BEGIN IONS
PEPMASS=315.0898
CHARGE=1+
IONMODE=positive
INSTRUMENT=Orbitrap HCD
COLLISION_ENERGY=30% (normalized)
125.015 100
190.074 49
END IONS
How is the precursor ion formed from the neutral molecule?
[M+H]+
Determine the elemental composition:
C17H15ClN2O2
What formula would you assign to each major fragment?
190.074 C10H10N2O2+, 125.015 C7H6Cl+
Telltale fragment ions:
125.015 = chlorobenzyl
Compound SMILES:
COc1cc(N)c2nc(OCc3cccc(Cl)c3)ccc2c1
